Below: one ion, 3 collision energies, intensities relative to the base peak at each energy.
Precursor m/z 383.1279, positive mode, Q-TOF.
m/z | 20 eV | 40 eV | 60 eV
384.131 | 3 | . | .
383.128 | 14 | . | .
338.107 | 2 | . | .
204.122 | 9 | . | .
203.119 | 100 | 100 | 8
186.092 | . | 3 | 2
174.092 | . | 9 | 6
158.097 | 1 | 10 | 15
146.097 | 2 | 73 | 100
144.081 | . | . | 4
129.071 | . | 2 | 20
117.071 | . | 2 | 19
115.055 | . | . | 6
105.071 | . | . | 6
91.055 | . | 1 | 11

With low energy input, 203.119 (C12H15N2O+) is the prominent product ion; with high energy input, 146.097 (C10H12N+) is.
Adduct: [M+H]+
Formula: C20H19ClN4O2
Smiles: NC(=O)C1(c2ccccc2)CCN(Cc2nnc(-c3cccc(Cl)c3)o2)C1
Name: 1-{[5-(3-chlorophenyl)-1,3,4-oxadiazol-2-yl]methyl}-3-phenylpyrrolidine-3-carboxamide
